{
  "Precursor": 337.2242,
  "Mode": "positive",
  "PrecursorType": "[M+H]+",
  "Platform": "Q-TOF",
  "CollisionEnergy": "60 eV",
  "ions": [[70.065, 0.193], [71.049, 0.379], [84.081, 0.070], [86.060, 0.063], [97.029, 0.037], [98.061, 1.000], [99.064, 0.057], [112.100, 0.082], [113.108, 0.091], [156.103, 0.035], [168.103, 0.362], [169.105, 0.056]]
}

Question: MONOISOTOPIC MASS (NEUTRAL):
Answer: 336.2161
Question: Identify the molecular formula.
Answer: C17H28N4O3
Question: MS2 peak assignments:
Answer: 168.103 C9H14NO2+; 113.108 C6H13N2+; 112.100 C6H12N2+; 98.061 C5H8NO+; 86.060 C4H8NO+; 84.081 C5H10N+; 71.049 C4H7O+; 70.065 C4H8N+
Question: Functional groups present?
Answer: amide, tertiary amine
Question: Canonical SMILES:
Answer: CC(C)(C)c1nc(CN2CCCN(C(=O)C3CCCO3)CC2)no1
